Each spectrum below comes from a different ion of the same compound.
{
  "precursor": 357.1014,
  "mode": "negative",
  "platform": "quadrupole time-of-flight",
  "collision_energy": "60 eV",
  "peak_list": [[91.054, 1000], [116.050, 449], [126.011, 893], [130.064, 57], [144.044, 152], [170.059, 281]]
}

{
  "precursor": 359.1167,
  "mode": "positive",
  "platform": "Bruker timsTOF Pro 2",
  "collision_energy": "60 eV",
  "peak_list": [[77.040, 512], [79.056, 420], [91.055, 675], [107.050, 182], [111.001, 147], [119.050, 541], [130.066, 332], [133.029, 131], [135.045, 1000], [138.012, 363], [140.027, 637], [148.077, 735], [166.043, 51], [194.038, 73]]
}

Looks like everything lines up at 358.1087 from 357.1014 as [M-H]-, 358.1094 from 359.1167 as [M+H]+ neutral.
From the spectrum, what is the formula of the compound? C19H19ClN2O3. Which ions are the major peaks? from the [M-H]- precursor, 144.044 C9H6NO-; 126.011 C6H5ClN-; 116.050 C8H6N-; 91.054 C7H7-. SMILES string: CN(Cc1ccccc1C(=O)O)C1CCN(c2ccccc2Cl)C1=O.
